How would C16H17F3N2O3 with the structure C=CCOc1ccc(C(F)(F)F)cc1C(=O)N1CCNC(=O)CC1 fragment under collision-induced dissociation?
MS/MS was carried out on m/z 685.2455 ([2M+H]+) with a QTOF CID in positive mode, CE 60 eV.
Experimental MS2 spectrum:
{"ms2": [[229.048,100,"C11H8F3O2+"],[201.016,42,"C9H4F3O2+"],[181.047,4],[173.057,10,"C9H8F3+"],[165.052,22],[138.091,6],[115.087,4,"C5H11N2O+"],[98.060,12,"C5H8NO+"],[97.076,11,"C5H9N2+"],[87.055,6,"C3H7N2O+"]]}
CCS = 247.6
